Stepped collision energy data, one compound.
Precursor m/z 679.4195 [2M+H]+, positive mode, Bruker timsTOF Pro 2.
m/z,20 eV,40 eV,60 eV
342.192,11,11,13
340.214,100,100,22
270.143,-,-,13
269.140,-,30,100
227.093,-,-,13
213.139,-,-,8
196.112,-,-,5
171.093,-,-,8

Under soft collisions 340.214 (C19H26N5O+) leads; under hard collisions 269.140 (C15H17N4O+) leads.
{"formula": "C19H25N5O", "smiles": "N1(Cc2cccc3c2CCN3C(=O)c2cn(C(C)C)nn2)CCCC1"}
